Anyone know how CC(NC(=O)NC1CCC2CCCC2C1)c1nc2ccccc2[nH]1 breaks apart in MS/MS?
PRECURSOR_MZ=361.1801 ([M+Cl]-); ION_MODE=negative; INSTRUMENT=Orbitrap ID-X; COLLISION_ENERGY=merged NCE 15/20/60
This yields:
160.087:100[C9H10N3-] 325.203:99[C19H25N4O-] 361.180:21 117.045:14[C7H5N2-] 143.061:2[C9H7N2-]
